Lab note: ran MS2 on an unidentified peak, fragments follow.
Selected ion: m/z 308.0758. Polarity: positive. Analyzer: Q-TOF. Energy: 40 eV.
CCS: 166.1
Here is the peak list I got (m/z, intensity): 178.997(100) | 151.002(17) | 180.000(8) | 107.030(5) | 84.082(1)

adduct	[M+H]+
formula	C15H14FNO3S
name	1-(5-fluoro-1-benzothiophene-2-carbonyl)piperidine-3-carboxylic acid
smiles	c1c(C(=O)N2CCCC(C(=O)O)C2)sc2ccc(F)cc12
